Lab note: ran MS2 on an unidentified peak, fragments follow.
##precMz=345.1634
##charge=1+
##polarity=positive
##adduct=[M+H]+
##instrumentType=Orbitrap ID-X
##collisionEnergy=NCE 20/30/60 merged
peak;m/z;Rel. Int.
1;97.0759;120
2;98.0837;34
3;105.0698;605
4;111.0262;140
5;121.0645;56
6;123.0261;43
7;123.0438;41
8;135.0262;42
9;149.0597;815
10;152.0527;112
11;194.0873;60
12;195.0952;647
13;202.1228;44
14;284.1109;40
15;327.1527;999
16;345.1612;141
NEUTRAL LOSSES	H2O (water) to 327.1527
FORMULA	C19H24N2O2S
SMILES	Cc1cccc(CC(=O)N2CCN(CC(O)c3cccs3)CC2)c1
